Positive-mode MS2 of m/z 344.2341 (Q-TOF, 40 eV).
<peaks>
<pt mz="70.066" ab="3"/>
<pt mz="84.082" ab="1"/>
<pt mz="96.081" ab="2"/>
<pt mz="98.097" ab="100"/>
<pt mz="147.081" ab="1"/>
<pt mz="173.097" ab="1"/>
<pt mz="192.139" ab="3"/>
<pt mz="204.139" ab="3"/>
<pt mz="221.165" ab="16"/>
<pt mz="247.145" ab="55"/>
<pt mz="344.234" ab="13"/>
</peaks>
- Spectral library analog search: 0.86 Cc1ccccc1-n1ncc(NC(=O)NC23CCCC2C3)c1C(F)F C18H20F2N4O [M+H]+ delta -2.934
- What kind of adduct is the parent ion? [M+H]+
- neutral_monoisotopic_mass: 343.2260
- Formula: C20H29N3O2
- Formula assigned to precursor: C20H30N3O2+
- The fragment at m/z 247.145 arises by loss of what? C6H11N
- Sum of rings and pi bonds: 8
- Which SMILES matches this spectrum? C#CC(NC(=O)NCc1ccc(OC2CCN(C)CC2)cc1)C(C)C
